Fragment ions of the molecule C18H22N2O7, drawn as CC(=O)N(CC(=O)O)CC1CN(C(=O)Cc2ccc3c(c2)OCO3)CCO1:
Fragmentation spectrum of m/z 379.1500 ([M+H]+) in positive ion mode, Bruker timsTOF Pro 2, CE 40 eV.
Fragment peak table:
86.0602 : 107 (C4H8NO+)
100.0761 : 462 (C5H10NO+)
112.0761 : 117 (C6H10NO+)
114.0552 : 187 (C5H8NO2+)
135.0445 : 1000 (C8H7O2+)
175.1082 : 584 (C7H15N2O3+)
206.0813 : 99 (C11H12NO3+)
217.1190 : 89 (C9H17N2O4+)
218.0817 : 90 (C12H12NO3+)
248.0920 : 162 (C13H14NO4+)
291.1338 : 166 (C15H19N2O4+)
337.1389 : 121 (C16H21N2O6+)
CCS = 185.4
